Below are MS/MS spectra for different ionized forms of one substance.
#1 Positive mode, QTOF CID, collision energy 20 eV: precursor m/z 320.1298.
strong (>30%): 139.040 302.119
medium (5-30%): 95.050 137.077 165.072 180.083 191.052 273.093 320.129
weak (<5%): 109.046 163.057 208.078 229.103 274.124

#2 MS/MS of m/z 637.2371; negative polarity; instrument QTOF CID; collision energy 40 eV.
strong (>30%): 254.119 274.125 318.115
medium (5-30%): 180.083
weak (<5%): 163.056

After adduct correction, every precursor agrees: 319.1225 from 320.1298 as [M+H]+, 319.1222 from 637.2371 as [2M-H]-.
Question: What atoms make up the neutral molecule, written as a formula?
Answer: C17H18FNO4
Question: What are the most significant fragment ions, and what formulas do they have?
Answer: from the [2M-H]- precursor, 318.115 C17H17FNO4-, 274.125 C16H17FNO2-, 254.119 C16H16NO2-, 180.083 C10H11FNO-
Question: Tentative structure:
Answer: Cc1cc(CNC(=O)C(C)Cc2cccc(F)c2)oc1C(=O)O
